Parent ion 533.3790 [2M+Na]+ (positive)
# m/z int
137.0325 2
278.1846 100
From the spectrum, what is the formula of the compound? C13H25N3O2. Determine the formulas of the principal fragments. 278.1846 C13H25N3NaO2+. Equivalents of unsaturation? 3. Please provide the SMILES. CNC(=O)CNC(=O)NC1CCC(C)(C)CC1C. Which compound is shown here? N-methyl-2-{[(2,4,4-trimethylcyclohexyl)carbamoyl]amino}acetamide. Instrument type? Bruker timsTOF Pro 2. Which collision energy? 40 eV. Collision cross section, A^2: 243.6.
